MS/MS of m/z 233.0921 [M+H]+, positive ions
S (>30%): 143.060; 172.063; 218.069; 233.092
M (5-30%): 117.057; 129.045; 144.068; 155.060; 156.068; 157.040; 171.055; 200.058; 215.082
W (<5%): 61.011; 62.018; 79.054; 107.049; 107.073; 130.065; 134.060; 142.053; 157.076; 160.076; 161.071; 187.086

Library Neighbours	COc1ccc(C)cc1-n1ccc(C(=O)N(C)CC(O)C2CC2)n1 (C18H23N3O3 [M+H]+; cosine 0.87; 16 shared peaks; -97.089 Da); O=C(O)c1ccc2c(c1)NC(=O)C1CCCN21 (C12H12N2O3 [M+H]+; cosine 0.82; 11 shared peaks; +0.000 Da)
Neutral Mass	232.0848
Candidate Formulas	C12H12N2O3 (+0.1 ppm), C7H13ClN6O (+3.8 ppm), C9H13FN2O4 (-4.8 ppm); 8 CHNOPSFCl formulas within 5 ppm
Formula	C12H12N2O3
Fragments	218.069 C11H10N2O3+; 172.063 C10H8N2O+; 157.040 C9H5N2O+; 144.068 C9H8N2+; 143.060 C9H7N2+
Rdbe	8
Smiles	COc1ccc(C)cc1-n1ccc(C(=O)O)n1
Name	1-(2-methoxy-5-methylphenyl)-1H-pyrazole-3-carboxylic acid
Instrument	Orbitrap ID-X
Collision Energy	NCE 45%
